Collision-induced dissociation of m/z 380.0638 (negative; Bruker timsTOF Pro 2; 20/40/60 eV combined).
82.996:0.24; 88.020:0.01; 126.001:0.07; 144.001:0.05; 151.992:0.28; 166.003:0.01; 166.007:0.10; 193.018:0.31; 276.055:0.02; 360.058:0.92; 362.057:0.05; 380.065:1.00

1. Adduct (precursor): [M-H]-
2. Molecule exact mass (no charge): 381.0714
3. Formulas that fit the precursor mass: C17H11N5O6 (+0.4 ppm), C17H17ClFN3O2S (-0.9 ppm), C14H18ClF2N3O3S (-3.9 ppm), C10H22ClFN3O5PS (+5.4 ppm), C17H16FNO6S (+7.5 ppm); 156 CHNOPSFCl formulas within 10 ppm
4. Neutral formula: C17H17ClFN3O2S
5. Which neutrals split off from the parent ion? FH (hydrogen fluoride) to 360.058
6. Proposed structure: C(=O)(CN1CCN(C(=O)c2cccs2)CC1)Nc1cc(Cl)ccc1F
